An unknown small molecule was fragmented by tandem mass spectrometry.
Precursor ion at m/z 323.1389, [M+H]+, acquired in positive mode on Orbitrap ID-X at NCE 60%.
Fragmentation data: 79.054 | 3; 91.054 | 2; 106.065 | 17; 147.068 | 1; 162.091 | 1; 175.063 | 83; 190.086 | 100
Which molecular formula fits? C19H18N2O3
Give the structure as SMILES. COc1cccc2c(=O)cc(C)n(CC(=O)Nc3ccccc3)c12
